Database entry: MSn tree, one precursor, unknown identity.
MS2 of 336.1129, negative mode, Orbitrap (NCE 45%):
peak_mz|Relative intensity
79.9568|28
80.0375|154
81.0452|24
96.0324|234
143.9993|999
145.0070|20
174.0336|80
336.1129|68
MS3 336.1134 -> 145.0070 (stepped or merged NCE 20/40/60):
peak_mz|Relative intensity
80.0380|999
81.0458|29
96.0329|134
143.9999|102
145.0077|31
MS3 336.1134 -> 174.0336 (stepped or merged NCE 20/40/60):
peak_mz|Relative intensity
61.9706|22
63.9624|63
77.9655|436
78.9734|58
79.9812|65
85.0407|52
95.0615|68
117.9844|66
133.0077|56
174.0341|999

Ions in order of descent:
C14H18N5O3S- -(C10H13N3O)-> C4H5N2O2S-
C14H18N5O3S- -(C9H10N2O)-> C5H8N3O2S-
1. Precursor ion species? [M-H]-
2. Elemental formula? C14H19N5O3S
3. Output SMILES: COc1ccnc(N2CCN(S(=O)(=O)c3cn[nH]c3C)CC2)c1
